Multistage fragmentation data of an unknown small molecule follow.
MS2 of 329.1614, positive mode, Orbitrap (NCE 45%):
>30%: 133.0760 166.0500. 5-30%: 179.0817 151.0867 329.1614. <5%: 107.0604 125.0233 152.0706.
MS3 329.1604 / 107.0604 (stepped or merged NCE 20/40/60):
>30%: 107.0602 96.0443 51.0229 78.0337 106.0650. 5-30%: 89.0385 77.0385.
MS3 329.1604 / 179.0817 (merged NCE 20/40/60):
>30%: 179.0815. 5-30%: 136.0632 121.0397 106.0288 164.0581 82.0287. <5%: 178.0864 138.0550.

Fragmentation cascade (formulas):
C17H21N4O3+, minus C11H14N2O3 gives C6H7N2+
C17H21N4O3+, minus C8H10N2O gives C9H11N2O2+
1. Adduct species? [M+H]+
2. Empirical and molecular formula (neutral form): C17H20N4O3
3. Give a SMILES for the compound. COc1cc(=O)n(C)cc1C(=O)N(C)C1CN(c2ccccn2)C1
